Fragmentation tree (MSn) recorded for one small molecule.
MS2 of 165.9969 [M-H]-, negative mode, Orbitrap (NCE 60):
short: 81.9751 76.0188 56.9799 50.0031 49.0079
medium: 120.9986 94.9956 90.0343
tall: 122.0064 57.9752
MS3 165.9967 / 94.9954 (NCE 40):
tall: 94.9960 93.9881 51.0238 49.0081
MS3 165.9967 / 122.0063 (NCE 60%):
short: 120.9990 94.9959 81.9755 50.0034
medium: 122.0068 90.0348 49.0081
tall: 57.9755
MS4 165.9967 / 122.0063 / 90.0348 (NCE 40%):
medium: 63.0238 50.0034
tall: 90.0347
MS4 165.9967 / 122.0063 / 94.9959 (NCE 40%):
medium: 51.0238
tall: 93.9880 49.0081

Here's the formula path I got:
C7H4NO2S-, minus CO2 gives C6H4NS-, minus S gives C6H4N-
C7H4NO2S-, minus CO2 gives C6H4NS-, minus CHN gives C5H3S-
FORMULA	C7H5NO2S
SMILES	O=C(O)c1cc2ccsc2[nH]1
